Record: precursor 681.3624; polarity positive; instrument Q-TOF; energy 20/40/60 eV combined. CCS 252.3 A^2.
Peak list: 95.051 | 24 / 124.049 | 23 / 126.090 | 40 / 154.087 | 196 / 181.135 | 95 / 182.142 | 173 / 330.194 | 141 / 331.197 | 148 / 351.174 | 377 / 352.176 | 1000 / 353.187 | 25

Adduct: [2M+Na]+
Neutral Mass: 329.1852
Precursor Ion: C34H46N10NaO4+
Formula: C17H23N5O2
Smiles: CCCN(CC(=O)Nc1ccccc1C)C(=O)CCn1cncn1
